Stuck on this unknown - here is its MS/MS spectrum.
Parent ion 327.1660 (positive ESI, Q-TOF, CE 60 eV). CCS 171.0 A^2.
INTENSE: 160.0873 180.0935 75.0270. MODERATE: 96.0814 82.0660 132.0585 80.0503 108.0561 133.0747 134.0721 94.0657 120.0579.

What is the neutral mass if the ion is [M+H]+? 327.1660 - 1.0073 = 326.1587 Da.
How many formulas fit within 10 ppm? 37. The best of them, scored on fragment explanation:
C15H23FN4OS +3.3 ppm, 100%
C18H22N4S +6.8 ppm, 100%
C8H20F2N10S +8.0 ppm, 91%
C15H23FN4OS or C18H22N4S? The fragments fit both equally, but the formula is C15H23FN4OS (+3.3 ppm, RDBE 6).
Given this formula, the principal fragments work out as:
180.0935 C9H11FN3+, loss of C6H13NOS
160.0873 C9H10N3+, loss of C6H14FNOS
96.0814 C6H10N+, loss of C9H14FN3OS
82.0660 C5H8N+, loss of C10H16FN3OS
75.0270 C3H7S+, loss of C12H17FN4O
Which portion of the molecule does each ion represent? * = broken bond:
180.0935 *CC1CC(F)CN1c1ccncn1
160.0873 *CC1CC(*)CN1c1ccncn1
75.0270 *C(C)SC
Structure: CSC(C)CC(=O)N(C)CC1CC(F)CN1c1ccncn1 (C15H23FN4OS).
